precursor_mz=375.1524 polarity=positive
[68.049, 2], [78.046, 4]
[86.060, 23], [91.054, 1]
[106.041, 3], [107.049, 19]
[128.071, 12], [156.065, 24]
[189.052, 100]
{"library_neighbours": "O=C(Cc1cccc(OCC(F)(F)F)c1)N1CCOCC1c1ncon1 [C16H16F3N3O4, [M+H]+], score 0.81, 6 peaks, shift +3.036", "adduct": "[M+H]+", "neutral_mass": "374.1453", "formula": "C17H21F3N2O4", "diagnostic_ions": "107.049 = hydroxybenzyl", "groups": "amide, alcohol, benzene ring, pyrrolidine, trifluoromethyl", "smiles": "CC(=O)N1CC(O)CC1C(=O)N(C)Cc1ccc(OCC(F)(F)F)cc1", "instrument": "Orbitrap ID-X", "collision_energy": "stepped or merged NCE 15/20/60"}
